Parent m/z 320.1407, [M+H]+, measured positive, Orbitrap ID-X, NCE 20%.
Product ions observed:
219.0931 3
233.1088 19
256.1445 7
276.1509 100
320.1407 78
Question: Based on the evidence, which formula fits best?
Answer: C16H18FN3O3
Question: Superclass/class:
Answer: Organoheterocyclic compounds > Quinolines and derivatives > Quinoline carboxylic acids
Question: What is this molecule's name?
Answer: norfloxacin
Question: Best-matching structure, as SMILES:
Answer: CCn1cc(C(=O)O)c(=O)c2cc(F)c(N3CCNCC3)cc21
